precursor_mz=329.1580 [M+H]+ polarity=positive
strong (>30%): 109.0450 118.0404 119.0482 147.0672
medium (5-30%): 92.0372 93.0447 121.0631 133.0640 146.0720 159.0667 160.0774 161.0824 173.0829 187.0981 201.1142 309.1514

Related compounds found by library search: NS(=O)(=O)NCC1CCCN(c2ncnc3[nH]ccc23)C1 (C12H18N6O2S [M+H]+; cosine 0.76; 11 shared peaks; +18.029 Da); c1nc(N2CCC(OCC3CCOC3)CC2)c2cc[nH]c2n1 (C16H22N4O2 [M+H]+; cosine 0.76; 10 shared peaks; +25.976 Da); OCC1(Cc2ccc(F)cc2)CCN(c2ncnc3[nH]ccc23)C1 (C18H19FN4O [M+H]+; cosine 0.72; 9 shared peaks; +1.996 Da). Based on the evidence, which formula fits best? C18H18F2N4. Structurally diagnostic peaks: 109.0450 = fluorobenzyl. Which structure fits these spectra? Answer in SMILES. C(F)(c1ccccc1F)C1CCN(c2ncnc3[nH]ccc23)CC1. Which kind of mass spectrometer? Bruker timsTOF Pro 2. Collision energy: 60 eV. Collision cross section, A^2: 179.3.
